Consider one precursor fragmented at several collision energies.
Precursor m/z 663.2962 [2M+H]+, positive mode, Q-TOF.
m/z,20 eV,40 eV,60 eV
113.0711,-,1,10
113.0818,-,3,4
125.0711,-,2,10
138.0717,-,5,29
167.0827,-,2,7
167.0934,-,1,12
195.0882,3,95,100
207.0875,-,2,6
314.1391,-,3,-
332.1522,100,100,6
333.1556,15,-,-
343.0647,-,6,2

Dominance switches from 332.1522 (C16H19FN5O2+) to 195.0882 (C8H11N4O2+) across the collision energy range.
1. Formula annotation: C16H18FN5O2
2. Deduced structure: Cc1cc(N2CC(C(=O)Nc3nnn(C)c3C)CC2=O)ccc1F
